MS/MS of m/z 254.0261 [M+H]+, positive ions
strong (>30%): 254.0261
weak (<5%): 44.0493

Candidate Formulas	C9H8ClN5S (-0.3 ppm), C9H7F4NOS (+1.5 ppm), C7H10ClFN3O2P (+2.0 ppm), C6H6ClF2N5O2 (+4.0 ppm); 12 CHNOPSFCl formulas within 5 ppm
Formula	C9H8ClN5S
Precursor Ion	C9H9ClN5S+
Smiles	Clc1ccc2nsnc2c1NC1=NCCN1
Name	tizanidine
Instrument	Orbitrap ID-X
Collision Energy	20% (normalized)
